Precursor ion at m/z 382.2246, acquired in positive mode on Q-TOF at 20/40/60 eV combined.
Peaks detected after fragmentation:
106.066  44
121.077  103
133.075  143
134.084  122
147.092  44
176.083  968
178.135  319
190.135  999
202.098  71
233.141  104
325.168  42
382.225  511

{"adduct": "[M+H]+", "precursor_ion": "C21H28N5O2+", "fragments": "190.135 C11H16N3+; 178.135 C10H16N3+; 176.083 C9H10N3O+", "formula": "C21H27N5O2", "smiles": "CN1CCN(c2ccc(CNC(=O)NC3c4ccccc4CC3O)cn2)CC1"}
